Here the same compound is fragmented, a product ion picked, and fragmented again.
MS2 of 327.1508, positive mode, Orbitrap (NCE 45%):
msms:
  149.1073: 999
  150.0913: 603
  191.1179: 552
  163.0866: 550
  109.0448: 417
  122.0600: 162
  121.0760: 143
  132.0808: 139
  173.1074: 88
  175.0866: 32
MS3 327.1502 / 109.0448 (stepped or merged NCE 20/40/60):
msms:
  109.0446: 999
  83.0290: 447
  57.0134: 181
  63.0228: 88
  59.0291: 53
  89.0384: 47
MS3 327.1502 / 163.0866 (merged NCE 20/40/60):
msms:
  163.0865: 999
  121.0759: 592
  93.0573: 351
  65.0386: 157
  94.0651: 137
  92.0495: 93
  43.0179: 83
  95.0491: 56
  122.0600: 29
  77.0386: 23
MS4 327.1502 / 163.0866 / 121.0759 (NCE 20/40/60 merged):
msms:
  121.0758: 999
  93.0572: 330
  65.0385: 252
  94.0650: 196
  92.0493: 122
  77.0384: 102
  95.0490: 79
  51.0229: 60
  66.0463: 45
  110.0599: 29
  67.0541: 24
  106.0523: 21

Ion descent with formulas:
C19H20FN2O2+, minus C12H14N2O2 gives C7H6F+
C19H20FN2O2+, minus C10H9FO gives C9H11N2O+, minus C2H2O gives C7H9N2+
Question: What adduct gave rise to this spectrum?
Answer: [M+H]+
Question: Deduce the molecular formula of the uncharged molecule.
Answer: C19H19FN2O2
Question: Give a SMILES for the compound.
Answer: C(=O)(Cc1cccc(F)c1)N1CCCc2c(NC(C)=O)cccc21
